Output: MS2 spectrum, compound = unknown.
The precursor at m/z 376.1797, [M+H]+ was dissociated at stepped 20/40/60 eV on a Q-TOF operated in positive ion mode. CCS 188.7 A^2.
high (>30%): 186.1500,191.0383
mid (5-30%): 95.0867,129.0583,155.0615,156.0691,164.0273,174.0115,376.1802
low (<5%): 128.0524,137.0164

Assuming [M+H]+, subtracting the adduct gives 376.1797 - 1.0073 = 375.1724 Da for the neutral.
Mass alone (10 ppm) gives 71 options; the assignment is C20H26ClN3O2, error +2.8 ppm, RDBE 9.
Explained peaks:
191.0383 C10H8ClN2+, loss of C10H19NO2
186.1500 C10H20NO2+, loss of C10H7ClN2
174.0115 C10H5ClN+, loss of C10H22N2O2
156.0691 C10H8N2+, loss of C10H19ClNO2
128.0524 C9H6N+, loss of C11H21ClN2O2
95.0867 C7H11+, loss of C13H16ClN3O2
The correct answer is (1r,4r)-4-[({[3-(3-chlorophenyl)-1H-pyrazol-4-yl]methyl}(ethyl)amino)methyl]cyclohexane-1-carboxylic acid, C20H26ClN3O2, SMILES CCN(Cc1c[nH]nc1-c1cccc(Cl)c1)CC1CCC(C(=O)O)CC1.
